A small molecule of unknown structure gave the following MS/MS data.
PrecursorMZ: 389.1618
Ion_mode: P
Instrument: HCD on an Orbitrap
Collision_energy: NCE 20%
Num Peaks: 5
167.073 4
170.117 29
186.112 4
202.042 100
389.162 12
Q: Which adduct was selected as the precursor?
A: [M+H]+
Q: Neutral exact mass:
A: 388.1554
Q: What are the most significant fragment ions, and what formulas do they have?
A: 202.042 C12H9ClN+, 186.112 C9H16NO3+, 170.117 C9H16NO2+, 167.073 C12H9N+
Q: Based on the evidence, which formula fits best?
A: C21H25ClN2O3
Q: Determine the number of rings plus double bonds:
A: 10
Q: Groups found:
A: carboxylic acid; tertiary amine; benzene ring; pyridine; piperidine; aryl chloride
Q: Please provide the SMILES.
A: O=C(O)CCCN1CCC(OC(c2ccc(Cl)cc2)c2ccccn2)CC1
Q: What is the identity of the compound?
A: Bepotastine
